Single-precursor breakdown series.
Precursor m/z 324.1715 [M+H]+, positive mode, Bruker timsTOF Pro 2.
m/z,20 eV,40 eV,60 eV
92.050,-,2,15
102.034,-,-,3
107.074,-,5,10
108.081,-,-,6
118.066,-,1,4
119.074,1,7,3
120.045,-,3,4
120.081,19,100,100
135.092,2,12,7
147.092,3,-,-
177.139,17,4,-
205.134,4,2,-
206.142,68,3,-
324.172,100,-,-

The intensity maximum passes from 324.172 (C19H22N3O2+) at low energy to 120.081 (C8H10N+) at high energy.
Question: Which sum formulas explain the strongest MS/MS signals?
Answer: 206.142 C12H18N2O+, 177.139 C11H17N2+, 135.092 C8H11N2+, 120.081 C8H10N+, 92.050 C6H6N+
Question: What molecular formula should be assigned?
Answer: C19H21N3O2
Question: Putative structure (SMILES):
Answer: C(#N)c1ccc(OC(C)(C)C(=O)NCCc2cccc(C)n2)cc1
Question: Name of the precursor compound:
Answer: 2-(4-cyanophenoxy)-2-methyl-N-[2-(6-methylpyridin-2-yl)ethyl]propanamide
